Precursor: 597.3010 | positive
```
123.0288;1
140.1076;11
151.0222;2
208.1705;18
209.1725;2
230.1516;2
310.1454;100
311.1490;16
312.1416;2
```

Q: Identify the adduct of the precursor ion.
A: [2M+Na]+
Q: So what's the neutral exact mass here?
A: 287.1555
Q: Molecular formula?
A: C14H25NO3S
Q: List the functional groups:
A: amide, sulfone, long alkyl chain
Q: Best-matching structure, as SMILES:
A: CS(=O)(=O)CC1(CC(=O)N2CCCCCCC2)CC1
Q: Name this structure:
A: 1-(azocan-1-yl)-2-[1-(methanesulfonylmethyl)cyclopropyl]ethan-1-one
Q: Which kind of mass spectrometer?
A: Bruker timsTOF Pro 2
Q: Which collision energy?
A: 60 eV
Q: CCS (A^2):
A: 237.3
